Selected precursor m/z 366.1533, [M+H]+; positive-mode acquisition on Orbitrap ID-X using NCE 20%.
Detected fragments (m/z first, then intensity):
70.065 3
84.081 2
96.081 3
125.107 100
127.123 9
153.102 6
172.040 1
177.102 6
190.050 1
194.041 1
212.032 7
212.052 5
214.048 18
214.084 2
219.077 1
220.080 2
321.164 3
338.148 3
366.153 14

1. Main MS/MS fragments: 153.102 C8H13N2O+; 127.123 C7H15N2+; 125.107 C7H13N2+; 96.081 C6H10N+; 70.065 C4H8N+
2. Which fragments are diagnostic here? 70.065 = pyrrolinium (proline/pyrrolidine immonium)
3. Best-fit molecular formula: C17H18F3N5O
4. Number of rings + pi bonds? 10
5. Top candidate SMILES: O=C(c1cn(-c2ccccc2C(F)(F)F)nn1)N1CCN2CCCC2C1
